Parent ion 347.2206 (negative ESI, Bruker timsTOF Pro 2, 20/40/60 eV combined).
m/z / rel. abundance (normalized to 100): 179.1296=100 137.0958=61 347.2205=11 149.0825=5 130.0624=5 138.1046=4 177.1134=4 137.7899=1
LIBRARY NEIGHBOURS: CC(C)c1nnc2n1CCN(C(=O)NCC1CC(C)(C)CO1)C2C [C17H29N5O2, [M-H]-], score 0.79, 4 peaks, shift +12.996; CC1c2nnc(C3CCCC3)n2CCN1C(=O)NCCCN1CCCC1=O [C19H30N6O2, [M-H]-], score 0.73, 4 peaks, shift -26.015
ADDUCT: [M-H]-
FORMULA: C17H28N6O2
SMILES: CC(C)N1CCC(NC(=O)N2CCn3c(nnc3C(C)(C)C)C2)C1=O
